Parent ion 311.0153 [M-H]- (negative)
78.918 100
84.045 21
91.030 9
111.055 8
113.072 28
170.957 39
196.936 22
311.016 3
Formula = C11H13BrN4O2
Smiles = CC1C(=O)NCCN1C(=O)Nc1ccncc1Br
Instrument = Bruker timsTOF Pro 2
Collision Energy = 40 eV
Ccs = 171.2
